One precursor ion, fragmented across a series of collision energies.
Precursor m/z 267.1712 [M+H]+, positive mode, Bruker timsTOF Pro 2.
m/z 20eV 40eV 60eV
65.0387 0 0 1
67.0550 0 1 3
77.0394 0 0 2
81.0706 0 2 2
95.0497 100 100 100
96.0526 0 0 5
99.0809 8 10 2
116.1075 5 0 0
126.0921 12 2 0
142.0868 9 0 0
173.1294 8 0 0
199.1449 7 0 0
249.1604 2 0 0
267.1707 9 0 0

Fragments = 126.0921 C7H12NO+; 99.0809 C6H11O+; 95.0497 C6H7O+
Formula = C14H22N2O3
Smiles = CC(c1ccco1)N(C)C(=O)NCC1CCOCC1
Name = 3-[1-(furan-2-yl)ethyl]-3-methyl-1-[(oxan-4-yl)methyl]urea
